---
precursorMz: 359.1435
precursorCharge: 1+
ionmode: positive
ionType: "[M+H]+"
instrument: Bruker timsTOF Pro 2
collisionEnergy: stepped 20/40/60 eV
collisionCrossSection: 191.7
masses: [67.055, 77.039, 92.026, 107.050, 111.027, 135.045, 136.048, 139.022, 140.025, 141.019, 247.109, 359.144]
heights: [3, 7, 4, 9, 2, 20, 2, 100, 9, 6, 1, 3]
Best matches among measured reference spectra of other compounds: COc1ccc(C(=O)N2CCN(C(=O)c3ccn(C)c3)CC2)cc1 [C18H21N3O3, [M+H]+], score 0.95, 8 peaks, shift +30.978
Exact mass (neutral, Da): 358.1351
Which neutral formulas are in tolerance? C14H17F3N6O2 (-0.8 ppm), C12H22N8OS2 (+1.2 ppm), C19H22N2O3S (+3.1 ppm), C17H24FO5P (+4.7 ppm); 89 CHNOPSFCl formulas within 10 ppm
Deduce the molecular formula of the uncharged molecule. C19H22N2O3S
Tentative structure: C1CN(C(=O)c2cccc(OC)c2)CCN1C(=O)c1cc(C)c(C)s1
